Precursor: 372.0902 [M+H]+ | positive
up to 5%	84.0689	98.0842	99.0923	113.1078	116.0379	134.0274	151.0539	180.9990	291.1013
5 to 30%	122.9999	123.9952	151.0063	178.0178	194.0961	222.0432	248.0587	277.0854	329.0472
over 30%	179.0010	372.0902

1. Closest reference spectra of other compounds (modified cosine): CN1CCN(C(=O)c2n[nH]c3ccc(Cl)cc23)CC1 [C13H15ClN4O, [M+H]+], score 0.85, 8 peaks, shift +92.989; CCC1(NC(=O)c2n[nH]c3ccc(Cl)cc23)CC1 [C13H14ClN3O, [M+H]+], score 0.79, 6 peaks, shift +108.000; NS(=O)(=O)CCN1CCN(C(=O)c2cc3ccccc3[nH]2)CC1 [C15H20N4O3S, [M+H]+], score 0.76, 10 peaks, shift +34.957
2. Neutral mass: 371.0819
3. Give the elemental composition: C14H18ClN5O3S
4. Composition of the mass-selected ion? C14H19ClN5O3S+
5. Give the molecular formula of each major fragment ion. 329.0472 C12H14ClN4O3S+, 277.0854 C13H14ClN4O+, 248.0587 C12H11ClN3O+, 222.0432 C10H9ClN3O+, 179.0010 C8H4ClN2O+, 151.0063 C7H4ClN2+, 134.0274 C4H8NO2S+, 99.0923 C5H11N2+
6. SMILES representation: Clc1ccc2[nH]nc(C(=O)N3CCN(CCS(N)(=O)=O)CC3)c2c1
7. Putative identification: 2-[4-(5-chloro-1H-indazole-3-carbonyl)piperazin-1-yl]ethane-1-sulfonamide
8. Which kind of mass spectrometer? Bruker timsTOF Pro 2
9. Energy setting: stepped 20/40/60 eV
10. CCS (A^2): 192.4
